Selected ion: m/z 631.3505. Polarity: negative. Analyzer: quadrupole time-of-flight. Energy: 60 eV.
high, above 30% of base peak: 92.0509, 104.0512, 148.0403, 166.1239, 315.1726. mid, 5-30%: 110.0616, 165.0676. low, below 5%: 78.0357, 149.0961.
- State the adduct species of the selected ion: [2M-H]-
- Assigned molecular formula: C18H24N2O3
- Major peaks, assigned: 315.1726 C18H23N2O3-, 166.1239 C10H16NO-, 165.0676 C8H9N2O2-, 148.0403 C8H6NO2-, 110.0616 C6H8NO-, 104.0512 C7H6N-, 92.0509 C6H6N-
- SMILES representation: CC(C)=CC1C(C(=O)NC(Cc2ccncc2)C(=O)O)C1(C)C
